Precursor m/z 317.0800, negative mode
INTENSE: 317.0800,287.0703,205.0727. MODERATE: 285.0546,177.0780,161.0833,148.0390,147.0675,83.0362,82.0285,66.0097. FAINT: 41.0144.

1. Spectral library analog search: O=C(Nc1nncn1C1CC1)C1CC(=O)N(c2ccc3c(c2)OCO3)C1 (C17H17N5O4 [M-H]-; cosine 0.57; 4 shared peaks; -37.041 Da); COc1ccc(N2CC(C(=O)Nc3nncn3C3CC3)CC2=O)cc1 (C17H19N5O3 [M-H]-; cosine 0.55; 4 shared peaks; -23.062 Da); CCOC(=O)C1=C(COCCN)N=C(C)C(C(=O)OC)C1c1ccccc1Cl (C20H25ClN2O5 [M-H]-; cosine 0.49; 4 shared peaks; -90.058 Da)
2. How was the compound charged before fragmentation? [M-H]-
3. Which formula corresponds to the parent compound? C15H15ClN4O2
4. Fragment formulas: 287.0703 C14H12ClN4O-; 205.0727 C9H9N4O2-; 161.0833 C8H9N4-
5. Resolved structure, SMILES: CCC1=C(C(=O)OC)C(c2ccccc2Cl)N2NC=NC2=N1
6. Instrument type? Orbitrap ID-X, MSn scans merged into one pseudo-MS2
7. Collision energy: merged NCE 20/30/40/60
